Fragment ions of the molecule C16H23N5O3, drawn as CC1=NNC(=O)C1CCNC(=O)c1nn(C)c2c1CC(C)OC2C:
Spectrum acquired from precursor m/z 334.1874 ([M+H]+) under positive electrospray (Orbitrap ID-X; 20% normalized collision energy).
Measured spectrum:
INTENSE (30-100%): [334.1878 [C16H24N5O3+]	211.1078	125.0706 [C6H9N2O+]]
MODERATE (5-30%): [316.1772 [C16H22N5O2+]	222.0905	210.1241 [C10H16N3O2+]	193.0973 [C10H13N2O2+]	192.1128 [C10H14N3O+]	179.0846	95.0851	95.0488 [C6H7O+]]
FAINT (0-5%): [240.1030	97.0646]
